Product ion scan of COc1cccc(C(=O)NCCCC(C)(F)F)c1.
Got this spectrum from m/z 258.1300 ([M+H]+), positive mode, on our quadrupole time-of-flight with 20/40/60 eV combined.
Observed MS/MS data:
| m/z | rel. int. |
|---|---|
| 77.0394 | 24 |
| 84.0817 | 34 |
| 87.0613 | 4 |
| 92.0262 | 15 |
| 94.0417 | 3 |
| 107.0498 | 25 |
| 109.0654 | 2 |
| 135.0447 | 100 |
| 238.1245 | 16 |
| 258.1307 | 4 |
Collision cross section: 155.1
